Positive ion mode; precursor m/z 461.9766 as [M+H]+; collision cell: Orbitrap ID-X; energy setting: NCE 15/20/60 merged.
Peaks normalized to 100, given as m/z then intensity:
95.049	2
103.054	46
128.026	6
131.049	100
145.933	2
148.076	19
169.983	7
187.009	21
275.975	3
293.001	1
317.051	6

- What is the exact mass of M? 460.9690
- Proposed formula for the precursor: C18H16Cl4N3OS+
- MS2 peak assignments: 187.009 C7H8ClN2S+, 169.983 C7H5ClNS+, 148.076 C9H10NO+, 131.049 C9H7O+, 128.026 C6H7ClN+, 103.054 C8H7+
- Ion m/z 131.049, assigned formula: C9H7O+
- Neutral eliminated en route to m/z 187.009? C11H8Cl3NO
- Formula: C18H15Cl4N3OS
- Double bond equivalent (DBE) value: 11
- What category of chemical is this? Cinnamic acids and derivatives / Cinnamic acid amides
- Structural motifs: amide, aniline nitrogen, benzene ring, aryl chloride
- Assigned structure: O=C(C=Cc1ccccc1)NC(NC(=S)Nc1ccc(Cl)cc1)C(Cl)(Cl)Cl
